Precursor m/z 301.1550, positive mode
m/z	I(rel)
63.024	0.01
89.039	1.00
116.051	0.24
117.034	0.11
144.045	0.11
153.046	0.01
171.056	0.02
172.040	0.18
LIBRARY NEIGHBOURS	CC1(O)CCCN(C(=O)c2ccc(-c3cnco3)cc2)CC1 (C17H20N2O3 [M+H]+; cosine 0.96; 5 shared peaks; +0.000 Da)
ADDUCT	[M+H]+
CANDIDATE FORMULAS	C9H22ClFN6O2 (+0.1 ppm), C17H20N2O3 (+1.1 ppm), C11H22F2N2O5 (-6.5 ppm), C12H26FO5P (-8.2 ppm); 32 CHNOPSFCl formulas within 10 ppm
FORMULA	C17H20N2O3
FRAGMENTS	172.040 C10H6NO2+; 144.045 C9H6NO+; 117.034 C8H5O+; 116.051 C8H6N+; 89.039 C7H5+
SMILES	CCC1(C)COCCN1C(=O)c1ccc(-c2cnco2)cc1
INSTRUMENT	Bruker timsTOF Pro 2
COLLISION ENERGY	60 eV
CCS	172.5
